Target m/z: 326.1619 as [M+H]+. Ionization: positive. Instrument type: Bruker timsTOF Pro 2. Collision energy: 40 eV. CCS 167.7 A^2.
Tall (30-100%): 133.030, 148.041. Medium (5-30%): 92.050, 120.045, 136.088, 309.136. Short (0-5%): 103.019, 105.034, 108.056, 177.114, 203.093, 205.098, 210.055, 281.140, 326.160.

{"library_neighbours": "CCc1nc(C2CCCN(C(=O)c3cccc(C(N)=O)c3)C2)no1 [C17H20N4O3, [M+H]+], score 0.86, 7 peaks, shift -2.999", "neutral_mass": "325.1539", "formula": "C17H19N5O2", "smiles": "NC(=O)c1cccc(C(=O)N2CCCN(c3cccnn3)CC2)c1"}
